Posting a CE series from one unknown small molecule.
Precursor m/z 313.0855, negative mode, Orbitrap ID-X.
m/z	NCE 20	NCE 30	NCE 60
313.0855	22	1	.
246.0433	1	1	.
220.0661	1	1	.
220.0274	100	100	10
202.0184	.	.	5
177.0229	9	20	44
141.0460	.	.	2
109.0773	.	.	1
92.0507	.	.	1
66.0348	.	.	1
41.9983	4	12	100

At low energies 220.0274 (C10H7ClN3O-) dominates the spectrum; 41.9983 (CNO-) does so at high energies.
adduct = [M-H]-
formula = C16H15ClN4O
smiles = c1(Cl)cccc(-c2[nH]ncc2C(=O)NC(C)c2ccc[nH]2)c1
